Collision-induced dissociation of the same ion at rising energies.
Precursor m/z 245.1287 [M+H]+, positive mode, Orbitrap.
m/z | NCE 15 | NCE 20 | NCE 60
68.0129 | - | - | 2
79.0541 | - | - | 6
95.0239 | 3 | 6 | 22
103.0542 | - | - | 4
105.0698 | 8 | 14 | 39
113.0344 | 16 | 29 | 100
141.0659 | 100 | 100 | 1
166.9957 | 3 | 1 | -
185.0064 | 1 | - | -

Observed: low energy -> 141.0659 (C6H9N2O2+) base peak; high energy -> 113.0344 (C4H5N2O2+) base peak.
Q: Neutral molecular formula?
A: C14H16N2O2
Q: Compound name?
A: Etomidate
Q: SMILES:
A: c1ccccc1C(C)n1cncc1C(=O)OCC
